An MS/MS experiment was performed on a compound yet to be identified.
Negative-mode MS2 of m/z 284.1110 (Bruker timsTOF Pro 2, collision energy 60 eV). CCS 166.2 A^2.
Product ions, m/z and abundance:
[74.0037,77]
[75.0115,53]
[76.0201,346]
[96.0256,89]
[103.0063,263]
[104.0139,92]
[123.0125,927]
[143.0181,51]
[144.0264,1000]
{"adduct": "[M-H]-", "formula": "C14H17F2NO3", "smiles": "CCOC1CC(CC(=O)Nc2c(O)cc(F)cc2F)C1"}
